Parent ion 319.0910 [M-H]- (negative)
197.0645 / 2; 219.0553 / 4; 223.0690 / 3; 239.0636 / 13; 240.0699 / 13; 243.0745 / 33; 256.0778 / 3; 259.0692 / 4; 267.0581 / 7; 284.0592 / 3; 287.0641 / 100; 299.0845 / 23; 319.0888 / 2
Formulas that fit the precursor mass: C13H21ClF4S (-1.8 ppm), C16H14F2N2O3 (+3.2 ppm), C10H17ClN6O4 (-5.3 ppm), C24H13F (-5.8 ppm); 70 CHNOPSFCl formulas within 10 ppm
What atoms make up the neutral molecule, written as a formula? C16H14F2N2O3
Give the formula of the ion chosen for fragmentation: C16H13F2N2O3-
Key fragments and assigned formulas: 299.0845 C16H12FN2O3-, 287.0641 C15H9F2N2O2-, 243.0745 C14H9F2N2-
Losses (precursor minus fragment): FH (hydrogen fluoride) to 299.0845, CH4O (methanol) to 287.0641
Total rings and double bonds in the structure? 10
Anyone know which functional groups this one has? ester, amide, methoxy, benzene ring, pyridine, aryl fluoride
Enter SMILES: Fc1ccc(C(NC(=O)c2cncc(C)c2)C(=O)OC)c(F)c1
Which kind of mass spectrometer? Bruker timsTOF Pro 2
Which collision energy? 20 eV
Collision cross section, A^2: 175.9
